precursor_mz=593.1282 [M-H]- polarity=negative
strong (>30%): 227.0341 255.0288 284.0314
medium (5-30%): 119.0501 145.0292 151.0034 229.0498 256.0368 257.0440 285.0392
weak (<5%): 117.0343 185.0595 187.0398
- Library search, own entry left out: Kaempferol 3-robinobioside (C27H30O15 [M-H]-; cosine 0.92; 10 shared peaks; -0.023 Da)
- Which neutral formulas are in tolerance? C20H24F2N6O13 (-2.5 ppm), C30H26O13 (-3.1 ppm), C24H28Cl2N8O4S (+4.0 ppm); 469 CHNOPSFCl formulas within 5 ppm
- Which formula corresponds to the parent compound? C30H26O13
- Which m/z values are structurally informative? 151.0034 = flavonoid A-ring RDA ion (1,3A-)
- Which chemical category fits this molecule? Flavonoid glycosides
- To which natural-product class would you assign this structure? Shikimates and Phenylpropanoids / Flavonoids / Flavonols
- SMILES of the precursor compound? O=C(C=Cc1ccc(O)cc1)OCC1OC(Oc2c(-c3ccc(O)cc3)oc3cc(O)cc(O)c3c2=O)C(O)C(O)C1O
- Name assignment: Tiliroside
- Biological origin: Quercus ilex, Phlomoides spectabilis, Pteridium aquilinum, Platanus orientalis, among others
- Instrument: Orbitrap ID-X
- Which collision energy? 60% (normalized)
